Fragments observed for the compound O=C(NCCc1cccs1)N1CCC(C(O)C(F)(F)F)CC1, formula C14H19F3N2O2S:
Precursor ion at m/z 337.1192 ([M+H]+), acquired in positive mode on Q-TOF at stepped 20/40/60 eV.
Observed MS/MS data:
mz=210.0741 | height=1000 | id=C8H11F3NO2+ / mz=337.1194 | height=443 | id=C14H20F3N2O2S+ / mz=184.0951 | height=395 | id=C7H13F3NO+ / mz=111.0269 | height=263 / mz=109.0455 | height=203 | id=C4H7F2O+ / mz=129.0520 | height=176 | id=C4H8F3O+ / mz=150.0537 | height=159 | id=C8H8NO2+ / mz=149.0580 | height=152 | id=C7H8F3+ / mz=172.0574 | height=147 / mz=227.1003 | height=129 | id=C8H14F3N2O2+ / mz=127.0362 | height=73 | id=C4H6F3O+ / mz=168.0638 | height=64 | id=C6H9F3NO+ / mz=85.0451 | height=55 / mz=99.0612 | height=44
Collision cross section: 171.9
